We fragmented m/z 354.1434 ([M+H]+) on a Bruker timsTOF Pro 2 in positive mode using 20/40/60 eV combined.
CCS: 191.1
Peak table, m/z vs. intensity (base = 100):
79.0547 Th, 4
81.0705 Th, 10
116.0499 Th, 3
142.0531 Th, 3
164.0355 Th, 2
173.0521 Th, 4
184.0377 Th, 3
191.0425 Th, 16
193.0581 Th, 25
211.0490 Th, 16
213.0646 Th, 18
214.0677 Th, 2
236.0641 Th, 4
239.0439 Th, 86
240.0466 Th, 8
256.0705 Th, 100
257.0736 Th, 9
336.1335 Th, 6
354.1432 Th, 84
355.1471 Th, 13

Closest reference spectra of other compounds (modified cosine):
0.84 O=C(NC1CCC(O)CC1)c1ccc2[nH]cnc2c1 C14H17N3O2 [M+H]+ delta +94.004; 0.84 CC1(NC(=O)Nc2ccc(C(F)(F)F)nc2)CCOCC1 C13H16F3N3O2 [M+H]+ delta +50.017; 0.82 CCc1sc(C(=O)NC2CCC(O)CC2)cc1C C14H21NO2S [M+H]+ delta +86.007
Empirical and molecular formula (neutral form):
C17H18F3N3O2
Key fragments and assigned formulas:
256.0705 C11H9F3N3O+; 239.0439 C11H6F3N2O+; 213.0646 C10H8F3N2+
For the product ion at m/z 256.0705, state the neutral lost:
C6H10O
SMILES:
O=C(NC1CCC(O)CC1)c1ccc(-n2ccc(C(F)(F)F)n2)cc1
Which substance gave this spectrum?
N-(4-hydroxycyclohexyl)-4-[3-(trifluoromethyl)-1H-pyrazol-1-yl]benzamide
